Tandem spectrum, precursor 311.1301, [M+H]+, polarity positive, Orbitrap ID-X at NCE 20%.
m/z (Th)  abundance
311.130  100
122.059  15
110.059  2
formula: C17H15FN4O
fragments: 122.059 C7H8NO+
smiles: c1ccnc(OC)c1CNc1ncnc(-c2ccccc2)c1F
